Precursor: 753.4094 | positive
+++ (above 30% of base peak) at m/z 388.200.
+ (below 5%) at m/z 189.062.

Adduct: [2M+Na]+
Neutral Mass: 365.2103
Formula: C22H27N3O2
Fragments: 388.200 C22H27N3NaO2+
Instrument: Bruker timsTOF Pro 2
Collision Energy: stepped 20/40/60 eV
Ccs: 274.1
